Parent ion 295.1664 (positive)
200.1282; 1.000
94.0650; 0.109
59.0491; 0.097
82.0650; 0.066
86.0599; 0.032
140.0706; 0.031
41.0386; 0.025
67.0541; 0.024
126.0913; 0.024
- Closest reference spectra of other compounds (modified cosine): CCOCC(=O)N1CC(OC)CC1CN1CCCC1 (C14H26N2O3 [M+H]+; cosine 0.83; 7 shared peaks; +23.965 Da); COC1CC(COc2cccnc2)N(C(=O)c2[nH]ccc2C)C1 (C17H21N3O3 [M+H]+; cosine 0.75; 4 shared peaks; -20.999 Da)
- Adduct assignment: [M+H]+
- Neutral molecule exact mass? 294.1580
- What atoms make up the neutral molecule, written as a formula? C15H22N2O4
- Composition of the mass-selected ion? C15H23N2O4+
- Which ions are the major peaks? 200.1282 C10H18NO3+, 94.0650 C6H8N+, 59.0491 C3H7O+
- Compound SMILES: CCOCC(=O)N1CC(OC)CC1COc1cccnc1
- MS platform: Orbitrap ID-X, MSn scans merged into one pseudo-MS2
- Collision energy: stepped or merged NCE 15/20/40/60
